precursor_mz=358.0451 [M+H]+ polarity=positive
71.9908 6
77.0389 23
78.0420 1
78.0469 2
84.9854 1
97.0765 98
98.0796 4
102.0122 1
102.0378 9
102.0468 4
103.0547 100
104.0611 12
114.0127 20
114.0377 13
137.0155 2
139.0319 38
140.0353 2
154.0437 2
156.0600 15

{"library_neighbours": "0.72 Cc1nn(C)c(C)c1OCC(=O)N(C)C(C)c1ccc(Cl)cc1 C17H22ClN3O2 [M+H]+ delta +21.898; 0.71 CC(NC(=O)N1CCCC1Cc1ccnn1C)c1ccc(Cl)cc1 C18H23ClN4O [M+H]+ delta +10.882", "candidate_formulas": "C14H16ClN3O2S2 (+1.6 ppm), C9H8ClF4N7O2 (+4.0 ppm), C12H7N9O3S (-4.0 ppm), C13H15ClF3NO3S (-9.8 ppm); 138 CHNOPSFCl formulas within 10 ppm", "formula": "C14H16ClN3O2S2", "fragments": "139.0319 C6H7N2S+, 103.0547 C8H7+, 77.0389 C6H5+", "name": "2-[1-(3-chlorophenyl)ethanesulfonyl]-5-(pyrrolidin-1-yl)-1,3,4-thiadiazole", "smiles": "CC(c1cccc(Cl)c1)S(=O)(=O)c1nnc(N2CCCC2)s1", "instrument": "Bruker timsTOF Pro 2", "collision_energy": "60 eV", "ccs": "173.7"}
